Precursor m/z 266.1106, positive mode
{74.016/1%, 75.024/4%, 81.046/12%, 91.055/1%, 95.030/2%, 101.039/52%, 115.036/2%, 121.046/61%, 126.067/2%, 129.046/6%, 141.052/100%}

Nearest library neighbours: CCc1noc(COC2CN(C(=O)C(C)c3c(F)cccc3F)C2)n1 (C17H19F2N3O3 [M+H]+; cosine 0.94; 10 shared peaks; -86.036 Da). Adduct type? [M+H]+. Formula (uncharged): C13H13F2N3O. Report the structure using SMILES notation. CC(NC(=O)Cn1cccn1)c1ccc(F)cc1F. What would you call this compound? N-[1-(2,4-difluorophenyl)ethyl]-2-(1H-pyrazol-1-yl)acetamide. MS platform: Bruker timsTOF Pro 2. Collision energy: 40 eV. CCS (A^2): 160.4.
